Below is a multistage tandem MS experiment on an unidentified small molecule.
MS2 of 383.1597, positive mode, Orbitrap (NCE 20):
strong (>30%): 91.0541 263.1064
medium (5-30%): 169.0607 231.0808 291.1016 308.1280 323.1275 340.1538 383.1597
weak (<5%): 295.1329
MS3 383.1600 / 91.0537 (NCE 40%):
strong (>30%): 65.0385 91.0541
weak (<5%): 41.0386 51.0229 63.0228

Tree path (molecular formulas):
C21H23N2O5+, minus C14H16N2O5 gives C7H7+
- Ion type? [M+H]+
- Molecular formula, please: C21H22N2O5
- Assigned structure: c1cccc(COc2ccc(C3NC(=O)NC(C)=C3C(=O)OC)cc2OC)c1
- Compound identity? methyl 4-[4-(benzyloxy)-3-methoxyphenyl]-6-methyl-2-oxo-1,2,3,4-tetrahydropyrimidine-5-carboxylate
